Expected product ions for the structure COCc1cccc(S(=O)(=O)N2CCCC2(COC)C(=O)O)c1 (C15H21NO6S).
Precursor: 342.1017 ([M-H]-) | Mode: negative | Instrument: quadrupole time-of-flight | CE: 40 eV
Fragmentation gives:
30-100%:
121.0661 [C8H9O-]	168.9969 [C7H5O3S-]	185.0278 [C8H9O3S-]
5-30%:
63.9627 [O2S-]	105.0347 [C7H5O-]	137.0603	200.0393 [C8H10NO3S-]
0-5%:
64.9701 [HO2S-]	170.0977
CCS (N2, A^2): 172.8
